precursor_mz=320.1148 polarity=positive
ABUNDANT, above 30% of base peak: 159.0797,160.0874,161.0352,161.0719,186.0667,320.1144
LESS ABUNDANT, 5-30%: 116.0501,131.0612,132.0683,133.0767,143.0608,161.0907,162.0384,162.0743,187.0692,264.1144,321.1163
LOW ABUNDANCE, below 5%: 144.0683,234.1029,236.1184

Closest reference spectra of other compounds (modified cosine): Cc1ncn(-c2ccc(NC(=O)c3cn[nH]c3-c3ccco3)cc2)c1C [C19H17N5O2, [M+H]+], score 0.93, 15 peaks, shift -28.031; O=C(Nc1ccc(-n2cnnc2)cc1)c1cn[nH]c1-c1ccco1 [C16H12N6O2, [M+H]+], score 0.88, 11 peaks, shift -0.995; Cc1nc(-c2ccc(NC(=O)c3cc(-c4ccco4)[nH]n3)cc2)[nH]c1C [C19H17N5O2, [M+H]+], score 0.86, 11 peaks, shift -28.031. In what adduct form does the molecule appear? [M+H]+. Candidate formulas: C12H16F3N5S (-1.0 ppm), C17H13N5O2 (+1.9 ppm), C13H18FNO7 (+2.5 ppm), C9H20ClF2N5OS (+9.4 ppm); 52 CHNOPSFCl formulas within 10 ppm. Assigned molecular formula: C17H13N5O2. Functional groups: amide, benzene ring, furan, imidazole, pyrazole. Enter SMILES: O=C(Nc1ccc(-n2ccnc2)cc1)c1cn[nH]c1-c1ccco1. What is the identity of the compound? 5-(furan-2-yl)-N-[4-(1H-imidazol-1-yl)phenyl]-1H-pyrazole-4-carboxamide. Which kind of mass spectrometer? Bruker timsTOF Pro 2. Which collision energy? 40 eV. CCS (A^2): 183.4.
